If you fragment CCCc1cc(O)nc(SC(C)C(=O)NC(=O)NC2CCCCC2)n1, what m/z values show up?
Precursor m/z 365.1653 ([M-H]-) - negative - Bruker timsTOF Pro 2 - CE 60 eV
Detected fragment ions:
M/Z,Relative
86.992,0.02
109.078,0.18
110.062,0.92
135.057,0.16
137.072,0.23
152.083,1.00
169.045,0.34
182.052,0.14
189.067,0.03
195.059,0.04
